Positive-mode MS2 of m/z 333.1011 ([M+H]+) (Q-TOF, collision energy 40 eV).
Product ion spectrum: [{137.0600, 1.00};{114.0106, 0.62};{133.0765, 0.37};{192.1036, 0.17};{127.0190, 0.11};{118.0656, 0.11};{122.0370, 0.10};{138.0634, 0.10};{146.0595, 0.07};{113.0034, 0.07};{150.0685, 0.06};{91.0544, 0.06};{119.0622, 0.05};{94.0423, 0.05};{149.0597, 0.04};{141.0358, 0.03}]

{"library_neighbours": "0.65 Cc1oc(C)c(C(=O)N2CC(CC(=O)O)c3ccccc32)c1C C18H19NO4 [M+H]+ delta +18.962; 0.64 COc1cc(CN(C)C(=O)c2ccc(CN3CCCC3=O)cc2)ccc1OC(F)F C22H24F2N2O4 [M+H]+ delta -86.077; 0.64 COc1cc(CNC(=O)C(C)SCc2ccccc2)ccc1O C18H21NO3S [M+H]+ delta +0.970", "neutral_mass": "332.0928", "formula": "C17H17ClN2O3", "precursor_ion": "C17H18ClN2O3+", "diagnostic_ions": "91.0544 = benzyl/tropylium", "groups": "amide, phenol, methoxy, benzene ring, pyridine, aryl chloride", "smiles": "COc1cc(CN(C(=O)c2ccncc2Cl)C2CC2)ccc1O"}
